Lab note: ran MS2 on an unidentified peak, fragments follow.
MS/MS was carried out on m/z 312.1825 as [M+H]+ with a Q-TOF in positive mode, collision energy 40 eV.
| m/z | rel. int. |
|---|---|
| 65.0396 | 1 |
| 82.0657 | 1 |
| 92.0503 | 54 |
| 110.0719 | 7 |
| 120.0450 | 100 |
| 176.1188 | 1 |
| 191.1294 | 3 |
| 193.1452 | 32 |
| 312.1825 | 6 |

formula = C17H21N5O
name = 4-methyl-3-(4-{5H,6H,7H-pyrrolo[2,1-c][1,2,4]triazol-3-yl}piperidine-1-carbonyl)pyridine
smiles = Cc1ccncc1C(=O)N1CCC(c2nnc3n2CCC3)CC1
